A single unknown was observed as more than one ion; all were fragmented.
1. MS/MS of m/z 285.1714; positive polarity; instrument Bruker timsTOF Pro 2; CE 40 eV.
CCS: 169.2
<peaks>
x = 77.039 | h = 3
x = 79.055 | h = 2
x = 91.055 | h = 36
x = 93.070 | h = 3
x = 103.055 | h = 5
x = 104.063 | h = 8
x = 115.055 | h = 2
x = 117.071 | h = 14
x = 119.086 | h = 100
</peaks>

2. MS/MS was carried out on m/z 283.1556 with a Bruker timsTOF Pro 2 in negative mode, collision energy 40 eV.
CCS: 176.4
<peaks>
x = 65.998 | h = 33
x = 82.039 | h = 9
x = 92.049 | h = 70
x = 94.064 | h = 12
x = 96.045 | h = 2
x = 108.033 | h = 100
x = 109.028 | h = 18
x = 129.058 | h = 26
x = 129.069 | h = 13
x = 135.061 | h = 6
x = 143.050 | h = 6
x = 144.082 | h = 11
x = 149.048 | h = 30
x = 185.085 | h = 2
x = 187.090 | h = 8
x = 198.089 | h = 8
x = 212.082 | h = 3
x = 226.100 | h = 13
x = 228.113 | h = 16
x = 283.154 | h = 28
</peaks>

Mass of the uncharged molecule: 284.1641 from 285.1714 as [M+H]+; 284.1629 from 283.1556 as [M-H]-.
- Which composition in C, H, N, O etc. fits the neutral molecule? C16H20N4O
- Annotated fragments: from the [M+H]+ precursor, 119.086 C9H11+, 117.071 C9H9+, 104.063 C8H8+, 103.055 C8H7+, 91.055 C7H7+
- Assigned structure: CCc1ccc(CN(C(=O)c2n[nH]nc2C)C2CC2)cc1
